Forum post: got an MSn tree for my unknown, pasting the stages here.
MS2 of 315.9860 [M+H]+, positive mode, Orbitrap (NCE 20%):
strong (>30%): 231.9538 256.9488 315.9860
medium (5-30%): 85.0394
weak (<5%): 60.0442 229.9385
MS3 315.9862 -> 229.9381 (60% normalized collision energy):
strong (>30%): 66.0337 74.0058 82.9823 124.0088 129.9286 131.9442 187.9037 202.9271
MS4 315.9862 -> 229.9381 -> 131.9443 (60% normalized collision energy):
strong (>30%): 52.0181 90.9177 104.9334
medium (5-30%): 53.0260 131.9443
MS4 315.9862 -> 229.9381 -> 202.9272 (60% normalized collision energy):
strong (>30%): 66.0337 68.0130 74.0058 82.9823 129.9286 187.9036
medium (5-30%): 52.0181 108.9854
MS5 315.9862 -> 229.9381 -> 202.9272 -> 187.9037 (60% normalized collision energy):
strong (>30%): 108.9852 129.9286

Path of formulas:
C9H11BrN5OS+ -(C3H6N2O)-> C6H5BrN3S+ -(CHN)-> C5H4BrN2S+ -(CH3)-> C4HBrN2S+
1. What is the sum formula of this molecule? C9H10BrN5OS
2. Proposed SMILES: n1nc(C)oc1CNc1nc(SC)ncc1Br
3. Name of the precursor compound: 5-bromo-N-[(5-methyl-1,3,4-oxadiazol-2-yl)methyl]-2-(methylsulfanyl)pyrimidin-4-amine
